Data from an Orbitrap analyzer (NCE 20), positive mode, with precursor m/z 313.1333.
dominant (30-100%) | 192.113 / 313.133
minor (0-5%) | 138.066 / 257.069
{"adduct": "[M+H]+", "formula": "C13H20N4O3S", "fragments": "192.113 C10H14N3O+, 138.066 C6H8N3O+", "smiles": "COc1nccnc1N1CCCC(NS(=O)(=O)C2CC2)C1"}
